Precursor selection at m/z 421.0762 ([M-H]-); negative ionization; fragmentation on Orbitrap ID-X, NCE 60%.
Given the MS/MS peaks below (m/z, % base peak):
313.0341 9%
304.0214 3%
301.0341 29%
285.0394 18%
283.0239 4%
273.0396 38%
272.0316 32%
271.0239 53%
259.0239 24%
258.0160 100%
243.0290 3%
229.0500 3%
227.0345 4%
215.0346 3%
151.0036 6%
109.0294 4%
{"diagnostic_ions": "151.0036 = flavonoid A-ring RDA ion (1,3A-)", "formula": "C19H18O11", "np_class": "Shikimates and Phenylpropanoids > Xanthones", "groups": "phenol; alcohol; benzene ring", "name": "Isomangiferin", "smiles": "O=c1c2cc(O)c(O)cc2oc2c(C3OC(CO)C(O)C(O)C3O)c(O)cc(O)c12"}
